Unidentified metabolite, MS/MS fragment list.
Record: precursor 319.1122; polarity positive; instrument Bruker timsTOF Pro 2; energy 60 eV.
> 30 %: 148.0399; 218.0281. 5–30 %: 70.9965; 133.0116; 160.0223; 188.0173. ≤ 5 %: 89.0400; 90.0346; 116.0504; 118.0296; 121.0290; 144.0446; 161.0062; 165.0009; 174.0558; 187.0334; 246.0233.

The [M+H]+ assignment implies a neutral mass of 319.1122 - 1.0073 = 318.1049 Da.
Formula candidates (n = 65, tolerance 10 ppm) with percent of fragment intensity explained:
C13H19FN2O4S -0.1 ppm, 68%
C11H13F3N6O2 -0.9 ppm, 58%
C12H17F2N4O2P -2.5 ppm, 59%
C8H20ClFN6O2S +2.6 ppm, 35%
C16H18N2O3S +3.5 ppm, 91%
With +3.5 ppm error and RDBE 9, C16H18N2O3S fits the fragments better than the alternatives.
Here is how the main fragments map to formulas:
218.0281 C11H8NO2S+, loss of C5H11NO
188.0173 C10H6NOS+, loss of C6H13NO2
160.0223 C9H6NS+, loss of C7H13NO3
Here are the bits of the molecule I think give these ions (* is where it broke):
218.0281 *Cc1csc(-c2ccc3c(c2)OCO3)n1
Answer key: 2-[2-(1,3-dioxaindan-5-yl)-1,3-thiazol-4-yl]-N-tert-butylacetamide (C16H18N2O3S); SMILES CC(C)(C)NC(=O)Cc1csc(-c2ccc3c(c2)OCO3)n1
